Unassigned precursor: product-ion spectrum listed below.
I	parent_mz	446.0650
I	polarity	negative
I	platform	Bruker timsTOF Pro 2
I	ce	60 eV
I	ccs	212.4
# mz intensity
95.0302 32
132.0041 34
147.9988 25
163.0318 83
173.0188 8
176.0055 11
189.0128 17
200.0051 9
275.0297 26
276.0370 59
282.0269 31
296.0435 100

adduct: [M-H]-
formula: C20H18FN3O4S2
smiles: O=C(Nc1nc(-c2ccc(S(=O)(=O)N3CCOCC3)cc2)cs1)c1ccccc1F
